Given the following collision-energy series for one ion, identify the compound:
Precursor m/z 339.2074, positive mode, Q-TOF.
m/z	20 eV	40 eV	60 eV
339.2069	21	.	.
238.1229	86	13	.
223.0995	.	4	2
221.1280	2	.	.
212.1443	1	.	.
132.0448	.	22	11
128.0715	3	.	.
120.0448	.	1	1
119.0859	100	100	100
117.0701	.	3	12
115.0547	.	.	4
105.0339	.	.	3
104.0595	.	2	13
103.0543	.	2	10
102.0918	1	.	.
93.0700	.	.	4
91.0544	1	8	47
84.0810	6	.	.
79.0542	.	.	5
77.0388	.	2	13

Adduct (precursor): [M+H]+. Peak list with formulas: 238.1229 C16H16NO+, 132.0448 C8H6NO+, 119.0859 C9H11+, 117.0701 C9H9+, 103.0543 C8H7+, 91.0544 C7H7+, 77.0388 C6H5+. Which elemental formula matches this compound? C21H26N2O2. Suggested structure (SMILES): Cc1ccc(C)c(CNc2ccccc2C(=O)N2CCCC(O)C2)c1.
